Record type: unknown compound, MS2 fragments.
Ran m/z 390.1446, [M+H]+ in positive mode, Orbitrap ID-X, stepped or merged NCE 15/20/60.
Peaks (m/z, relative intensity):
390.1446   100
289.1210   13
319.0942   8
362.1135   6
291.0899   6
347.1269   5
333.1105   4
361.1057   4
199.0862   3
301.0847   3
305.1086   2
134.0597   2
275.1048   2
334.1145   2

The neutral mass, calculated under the [M+H]+ assumption, is 390.1446 - 1.0073 = 389.1373 Da.
Within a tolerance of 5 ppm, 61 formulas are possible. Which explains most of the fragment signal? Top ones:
C20H21F2N3OS 0.0 ppm, 93%
C22H19N3O4 -0.6 ppm, 93%
C10H19F4N9OS +1.0 ppm, 93%
C14H23N5O6S +1.1 ppm, 93%
Result: C22H19N3O4 (-0.6 ppm, RDBE 15). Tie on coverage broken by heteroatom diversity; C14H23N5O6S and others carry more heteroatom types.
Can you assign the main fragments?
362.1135 C20H16N3O4+, loss of ethylene (C2H4)
361.1057 C20H15N3O4+, loss of C2H5
Annotated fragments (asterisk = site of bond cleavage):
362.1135 *Oc1ccc(-c2[nH]nc3nc(-c4cccc(OC)c4)cc(C(=O)O)c23)cc1
361.1057 *Oc1ccc(-c2[nH]nc3nc(-c4cccc(OC)c4)cc(C(=O)O)c23)cc1
Compound: CCOc1ccc(-c2[nH]nc3nc(-c4cccc(OC)c4)cc(C(=O)O)c23)cc1; Formula: C22H19N3O4
